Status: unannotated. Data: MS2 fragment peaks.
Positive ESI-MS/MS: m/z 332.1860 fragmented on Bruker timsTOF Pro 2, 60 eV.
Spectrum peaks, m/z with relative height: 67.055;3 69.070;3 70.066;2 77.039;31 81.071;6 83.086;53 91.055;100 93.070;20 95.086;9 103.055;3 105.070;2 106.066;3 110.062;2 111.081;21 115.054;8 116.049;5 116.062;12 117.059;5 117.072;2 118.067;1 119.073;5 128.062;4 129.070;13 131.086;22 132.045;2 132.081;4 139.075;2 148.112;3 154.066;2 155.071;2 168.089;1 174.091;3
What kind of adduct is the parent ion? [M+H]+. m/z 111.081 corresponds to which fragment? C7H11O+. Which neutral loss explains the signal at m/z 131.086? C9H15NO4. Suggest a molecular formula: C19H25NO4. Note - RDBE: 8. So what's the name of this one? rac-2-({[(3aR,6aS)-hexahydro-2H-cyclopenta[b]furan-3a-yl]formamido}methyl)-2-phenylbutanoic acid. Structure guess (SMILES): CCC(CNC(=O)C12CCCC1OCC2)(C(=O)O)c1ccccc1.
